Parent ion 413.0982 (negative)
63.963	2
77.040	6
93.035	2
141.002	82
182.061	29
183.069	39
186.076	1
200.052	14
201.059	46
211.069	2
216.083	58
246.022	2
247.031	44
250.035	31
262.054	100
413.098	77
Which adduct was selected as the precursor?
[M-H]-
So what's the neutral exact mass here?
414.1050
Possible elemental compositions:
C21H19FN2O4S (+1.3 ppm), C15H15N10O3P (-2.8 ppm), C21H14N6O4 (-5.3 ppm); 236 CHNOPSFCl formulas within 10 ppm
Which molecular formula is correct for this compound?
C21H19FN2O4S
What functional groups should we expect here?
amide, methoxy, aniline nitrogen, sulfonamide, benzene ring, aryl fluoride
Report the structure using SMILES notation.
COc1ccccc1N(CC(=O)Nc1cccc(F)c1)S(=O)(=O)c1ccccc1
Which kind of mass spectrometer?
Bruker timsTOF Pro 2
Collision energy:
20/40/60 eV combined
Collision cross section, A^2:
191.4
